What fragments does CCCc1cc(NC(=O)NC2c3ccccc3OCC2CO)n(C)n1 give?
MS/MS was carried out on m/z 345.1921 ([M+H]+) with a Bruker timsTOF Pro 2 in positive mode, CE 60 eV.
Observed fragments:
strong (>30%): 98.0718 [C4H8N3+] 124.0508 [C5H6N3O+] 140.1185 [C7H14N3+] 166.0977 [C8H12N3O+]
medium (5-30%): 96.0561 [C4H6N3+] 105.0702 [C8H9+] 111.0795 137.0587
